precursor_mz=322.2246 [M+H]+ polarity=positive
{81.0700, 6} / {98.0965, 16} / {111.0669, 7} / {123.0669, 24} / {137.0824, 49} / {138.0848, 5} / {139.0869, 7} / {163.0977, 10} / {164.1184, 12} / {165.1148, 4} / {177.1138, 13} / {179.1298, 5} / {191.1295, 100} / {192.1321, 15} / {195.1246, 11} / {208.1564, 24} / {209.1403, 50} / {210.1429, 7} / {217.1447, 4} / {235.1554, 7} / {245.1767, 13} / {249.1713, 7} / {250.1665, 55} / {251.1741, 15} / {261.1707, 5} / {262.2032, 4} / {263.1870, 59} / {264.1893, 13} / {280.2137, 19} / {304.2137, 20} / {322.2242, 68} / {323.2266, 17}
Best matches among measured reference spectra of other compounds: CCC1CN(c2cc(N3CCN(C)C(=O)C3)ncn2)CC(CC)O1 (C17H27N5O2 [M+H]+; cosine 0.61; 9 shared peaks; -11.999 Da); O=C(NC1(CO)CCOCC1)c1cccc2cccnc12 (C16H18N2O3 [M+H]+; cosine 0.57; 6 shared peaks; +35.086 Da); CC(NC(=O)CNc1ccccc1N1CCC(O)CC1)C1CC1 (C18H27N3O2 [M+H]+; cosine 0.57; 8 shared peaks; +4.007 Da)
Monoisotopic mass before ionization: 321.2165
Candidate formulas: C13H28FN5O3 (-0.9 ppm), C16H27N5O2 (+2.6 ppm), C16H35NOS2 (+4.1 ppm), C13H31N5O2S (-7.9 ppm); 10 CHNOPSFCl formulas within 10 ppm
What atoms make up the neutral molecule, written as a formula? C16H27N5O2
Elucidated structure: CCC(CO)Nc1cc(N2CCCC(CNC(C)=O)C2)ncn1
Which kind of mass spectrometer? Bruker timsTOF Pro 2
CE: 40 eV
CCS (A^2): 177.2
